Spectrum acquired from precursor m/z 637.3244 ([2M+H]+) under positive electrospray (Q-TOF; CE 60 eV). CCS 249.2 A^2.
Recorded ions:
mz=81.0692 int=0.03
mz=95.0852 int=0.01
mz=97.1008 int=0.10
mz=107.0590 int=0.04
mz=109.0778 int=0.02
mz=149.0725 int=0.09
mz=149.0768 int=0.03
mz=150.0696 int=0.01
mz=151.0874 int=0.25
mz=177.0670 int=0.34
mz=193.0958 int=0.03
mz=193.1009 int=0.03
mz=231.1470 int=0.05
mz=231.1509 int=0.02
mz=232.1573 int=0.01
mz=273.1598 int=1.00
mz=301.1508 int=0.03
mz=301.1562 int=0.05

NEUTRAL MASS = 318.1580
PRECURSOR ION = C34H45N4O8+
FRAGMENTS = 301.1562 C17H21N2O3+, 177.0670 C9H9N2O2+, 151.0874 C8H11N2O+, 149.0725 C8H9N2O+, 97.1008 C7H13+, 81.0692 C6H9+
FORMULA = C17H22N2O4
RDBE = 8
GROUPS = carboxylic acid; amide; benzene ring
SMILES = CC(=O)Nc1ccc(NC(=O)CC2(C(=O)O)CCCCC2)cc1
NAME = 1-{[(4-acetamidophenyl)carbamoyl]methyl}cyclohexane-1-carboxylic acid
